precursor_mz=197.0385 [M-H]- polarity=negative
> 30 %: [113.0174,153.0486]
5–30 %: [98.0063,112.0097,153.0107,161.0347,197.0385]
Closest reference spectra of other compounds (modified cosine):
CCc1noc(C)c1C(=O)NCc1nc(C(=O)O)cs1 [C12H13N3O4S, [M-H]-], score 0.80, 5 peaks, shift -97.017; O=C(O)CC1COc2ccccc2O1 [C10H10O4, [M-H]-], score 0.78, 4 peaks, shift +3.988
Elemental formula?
C8H10N2O2S
Fragment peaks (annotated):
153.0486 C7H9N2S-; 113.0174 C4H5N2S-; 112.0097 C4H4N2S-; 98.0063 C4H4NS-
Instrument:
Orbitrap ID-X
Which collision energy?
NCE 20%
